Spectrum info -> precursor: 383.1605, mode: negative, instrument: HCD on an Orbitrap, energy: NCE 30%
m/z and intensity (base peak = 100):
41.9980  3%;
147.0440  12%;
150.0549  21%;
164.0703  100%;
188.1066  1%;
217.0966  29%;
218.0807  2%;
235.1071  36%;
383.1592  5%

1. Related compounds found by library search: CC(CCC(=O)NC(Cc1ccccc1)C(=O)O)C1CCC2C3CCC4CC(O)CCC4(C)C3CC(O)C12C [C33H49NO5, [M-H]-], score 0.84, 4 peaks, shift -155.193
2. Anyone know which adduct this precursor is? [M-H]-
3. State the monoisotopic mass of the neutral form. 384.1685
4. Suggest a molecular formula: C21H24N2O5
5. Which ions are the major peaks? 235.1071 C12H15N2O3-, 217.0966 C12H13N2O2-, 164.0703 C9H10NO2-, 150.0549 C8H8NO2-, 147.0440 C9H7O2-
6. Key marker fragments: 41.9980 = cyanate
7. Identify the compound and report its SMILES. COc1ccc(C(=O)NCCCC(=O)NC(Cc2ccccc2)C(=O)O)cc1
